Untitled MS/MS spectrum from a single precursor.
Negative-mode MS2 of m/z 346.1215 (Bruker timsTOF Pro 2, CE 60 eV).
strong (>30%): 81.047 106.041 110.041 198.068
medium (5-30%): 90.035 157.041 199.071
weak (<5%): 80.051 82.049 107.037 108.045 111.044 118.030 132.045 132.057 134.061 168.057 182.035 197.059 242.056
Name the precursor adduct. [M-H]-. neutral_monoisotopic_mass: 347.1281. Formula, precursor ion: C17H17FN3O4-. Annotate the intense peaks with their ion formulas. 198.068 C11H8N3O-, 157.041 C9H5N2O-, 110.041 C6H5FN-, 106.041 C5H4N3-, 90.035 C6H4N-. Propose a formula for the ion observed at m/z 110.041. C6H5FN-. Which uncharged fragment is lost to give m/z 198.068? C6H9FO3. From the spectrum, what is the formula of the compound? C17H18FN3O4. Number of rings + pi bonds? 10. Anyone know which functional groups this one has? carboxylic acid, amide, benzene ring, pyrazole, aryl fluoride. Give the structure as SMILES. Cc1c(C(=O)Nc2cc(C(=O)O)ccc2F)cnn1C1CCOCC1.
